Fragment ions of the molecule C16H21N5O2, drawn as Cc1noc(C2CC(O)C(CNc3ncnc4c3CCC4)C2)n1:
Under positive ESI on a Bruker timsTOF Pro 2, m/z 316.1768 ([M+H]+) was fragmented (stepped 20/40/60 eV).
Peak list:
316.178 100
298.167 5
260.142 3
214.135 4
162.067 9
148.088 29
136.088 22
121.077 7
119.061 5
109.077 3
107.050 3
94.066 3
92.050 2
83.025 3
79.055 4
77.040 4
